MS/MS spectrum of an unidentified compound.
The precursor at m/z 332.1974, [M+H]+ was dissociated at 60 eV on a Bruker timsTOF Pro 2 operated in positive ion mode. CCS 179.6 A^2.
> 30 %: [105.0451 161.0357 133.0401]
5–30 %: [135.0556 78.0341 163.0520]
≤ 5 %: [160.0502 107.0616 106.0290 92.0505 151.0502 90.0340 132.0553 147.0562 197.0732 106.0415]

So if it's [M+H]+, the molecule itself is 332.1974 - 1.0073 = 331.1901 Da.
Candidates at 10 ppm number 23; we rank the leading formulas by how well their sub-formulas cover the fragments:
C18H25N3O3 +1.6 ppm, 100%
C11H25N9OS -0.5 ppm, 79%
C14H21N9O +9.7 ppm, 67%
Record: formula C18H25N3O3; mass accuracy +1.6 ppm; RDBE 8; chosen by fragment support.
Fragment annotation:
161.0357 C8H5N2O2+, loss of C10H21NO
135.0556 C7H7N2O+, loss of C11H19NO2
133.0401 C7H5N2O+, loss of C11H21NO2
105.0451 C6H5N2+, loss of C12H21NO3
78.0341 C5H4N+, loss of C13H22N2O3
Confirmed: CC(C)(C)Cn1c(=O)[nH]c2cccc(C(=O)NCC3CC(O)C3)c21 (C18H25N3O3).
